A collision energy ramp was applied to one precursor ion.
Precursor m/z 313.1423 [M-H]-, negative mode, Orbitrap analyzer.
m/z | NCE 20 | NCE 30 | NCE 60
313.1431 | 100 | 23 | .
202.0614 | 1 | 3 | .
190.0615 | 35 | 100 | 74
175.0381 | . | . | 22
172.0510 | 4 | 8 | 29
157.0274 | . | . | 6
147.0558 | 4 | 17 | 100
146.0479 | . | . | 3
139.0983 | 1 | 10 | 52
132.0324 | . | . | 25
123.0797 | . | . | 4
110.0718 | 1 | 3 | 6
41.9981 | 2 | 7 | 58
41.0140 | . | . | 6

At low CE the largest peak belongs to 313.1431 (C15H17N6O2-); by high CE, 147.0558 (C8H7N2O-) is largest.
1. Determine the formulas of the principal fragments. 190.0615 C9H8N3O2-; 172.0510 C9H6N3O-; 147.0558 C8H7N2O-; 139.0983 C6H11N4-; 41.9981 CNO-
2. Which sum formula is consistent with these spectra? C15H18N6O2
3. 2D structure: CC(C)c1n[nH]c(CNC(=O)c2ccc3[nH]c(=O)n(C)c3c2)n1
